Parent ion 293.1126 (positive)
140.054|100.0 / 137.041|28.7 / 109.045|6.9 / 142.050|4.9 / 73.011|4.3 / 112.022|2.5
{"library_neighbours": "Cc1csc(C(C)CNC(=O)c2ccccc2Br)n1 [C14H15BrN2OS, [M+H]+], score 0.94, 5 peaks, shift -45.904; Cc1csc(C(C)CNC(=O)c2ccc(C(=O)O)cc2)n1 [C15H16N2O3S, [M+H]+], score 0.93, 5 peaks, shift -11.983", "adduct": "[M+H]+", "neutral_mass": "292.1046", "formula": "C15H17FN2OS", "diagnostic_ions": "109.045 = fluorobenzyl", "rdbe": "8", "smiles": "Cc1ccc(F)c(C(=O)NCC(C)c2nc(C)cs2)c1", "instrument": "Bruker timsTOF Pro 2", "collision_energy": "40 eV", "ccs": "165.9"}
